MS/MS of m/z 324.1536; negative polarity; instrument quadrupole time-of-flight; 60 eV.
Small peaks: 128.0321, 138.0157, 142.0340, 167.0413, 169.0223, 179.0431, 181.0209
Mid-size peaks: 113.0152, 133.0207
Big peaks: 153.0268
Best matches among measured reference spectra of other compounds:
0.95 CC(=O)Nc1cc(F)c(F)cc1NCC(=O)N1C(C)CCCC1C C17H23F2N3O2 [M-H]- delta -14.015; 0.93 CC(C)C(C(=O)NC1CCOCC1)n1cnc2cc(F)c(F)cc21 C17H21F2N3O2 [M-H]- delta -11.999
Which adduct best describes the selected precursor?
[M-H]-
Suggest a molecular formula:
C16H21F2N3O2
Fragmentation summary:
169.0223 C7H3F2N2O-, 153.0268 C7H3F2N2-, 133.0207 C7H2FN2-
Does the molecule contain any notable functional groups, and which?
amide, aniline nitrogen, benzene ring, piperidine, aryl fluoride
Top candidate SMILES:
CC(=O)Nc1cc(F)c(F)cc1NCC(=O)N1CCCC(C)C1
